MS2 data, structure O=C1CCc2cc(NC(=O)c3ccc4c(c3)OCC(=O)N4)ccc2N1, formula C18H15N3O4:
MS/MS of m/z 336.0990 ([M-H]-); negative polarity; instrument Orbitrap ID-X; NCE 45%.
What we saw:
41.9981 (5), 92.0500 (6), 116.0712 (3), 118.0293 (17), 120.0449 (76), 124.0398 (9), 148.0397 (44), 159.0557 (2), 161.0713 (34), 187.0505 (62), 265.0974 (5), 280.1088 (4), 294.0878 (3), 306.0877 (8), 308.1033 (100), 336.0984 (15)
